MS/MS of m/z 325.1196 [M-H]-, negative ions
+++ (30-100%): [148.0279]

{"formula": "C18H18N2O4", "fragments": "148.0279 C7H4N2O2-", "smiles": "COc1cc(CNc2ccc3oc(=O)[nH]c3c2)c2c(c1)CC(C)O2", "name": "5-{[(5-methoxy-2-methyl-2,3-dihydro-1-benzofuran-7-yl)methyl]amino}-2,3-dihydro-1,3-benzoxazol-2-one", "instrument": "Bruker timsTOF Pro 2", "collision_energy": "40 eV", "ccs": "182.3"}
